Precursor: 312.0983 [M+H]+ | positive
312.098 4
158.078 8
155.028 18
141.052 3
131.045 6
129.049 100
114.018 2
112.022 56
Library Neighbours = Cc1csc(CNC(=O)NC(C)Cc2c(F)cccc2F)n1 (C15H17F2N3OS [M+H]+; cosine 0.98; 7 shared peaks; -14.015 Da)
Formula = C14H15F2N3OS
Precursor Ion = C14H16F2N3OS+
Fragments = 158.078 C8H10F2N+; 155.028 C6H7N2OS+; 112.022 C5H6NS+
Groups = urea, benzene ring, thiazole, aryl fluoride
Name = 1-[2-(2,6-difluorophenyl)ethyl]-3-[(2-methyl-1,3-thiazol-4-yl)methyl]urea
Smiles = Cc1nc(CNC(=O)NCCc2c(F)cccc2F)cs1
Instrument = Bruker timsTOF Pro 2
Collision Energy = 20 eV
Ccs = 166.7
